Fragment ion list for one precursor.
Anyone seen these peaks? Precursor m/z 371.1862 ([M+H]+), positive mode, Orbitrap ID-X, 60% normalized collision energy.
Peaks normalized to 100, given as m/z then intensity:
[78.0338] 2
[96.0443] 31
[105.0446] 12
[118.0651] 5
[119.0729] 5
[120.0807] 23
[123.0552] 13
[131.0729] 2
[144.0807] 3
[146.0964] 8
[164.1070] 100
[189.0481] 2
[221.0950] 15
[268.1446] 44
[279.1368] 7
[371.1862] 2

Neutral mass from [M+H]+: 371.1862 - 1.0073 = 370.1789 Da.
Mass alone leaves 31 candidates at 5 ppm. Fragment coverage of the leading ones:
C13H20F2N10O -0.1 ppm, 99%
C15H23F5N4O -0.8 ppm, 89%
C23H22N4O -1.2 ppm, 99%
C20H23FN4O2 -4.3 ppm, 99%
Coverage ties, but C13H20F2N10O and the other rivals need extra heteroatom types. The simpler C23H22N4O is right (-1.2 ppm; RDBE 15).
Assigned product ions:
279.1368 C17H17N3O+, loss of C6H6N
164.1070 C10H14NO+, loss of C13H9N3
146.0964 C10H12N+, loss of C13H11N3O
144.0807 C10H10N+, loss of C13H13N3O
120.0807 C8H10N+, loss of C15H13N3O
119.0729 C8H9N+, loss of C15H14N3O
118.0651 C8H8N+, loss of C15H15N3O
Bond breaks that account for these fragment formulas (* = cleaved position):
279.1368 *c1c(-c2ccc(N3CCOCC3)cc2)nc2ccccn12
164.1070 *c1ccc(N2CCOCC2)cc1
This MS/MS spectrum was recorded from c1ccc(Nc2c(-c3ccc(N4CCOCC4)cc3)nc3ccccn23)cc1, which has the formula C23H22N4O.
